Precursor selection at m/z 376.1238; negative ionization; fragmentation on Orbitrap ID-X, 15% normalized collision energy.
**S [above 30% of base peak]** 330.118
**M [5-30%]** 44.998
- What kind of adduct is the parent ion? [M+HCOO]-
- Determine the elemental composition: C13H16F3N5O2
- Neutral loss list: CH2O2 (formic acid from the adduct) to 330.118
- Groups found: amide; methoxy; pyrazole; trifluoromethyl
- Deduced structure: COC(C(=O)NCc1cc(C(F)(F)F)nn1C)c1cnn(C)c1
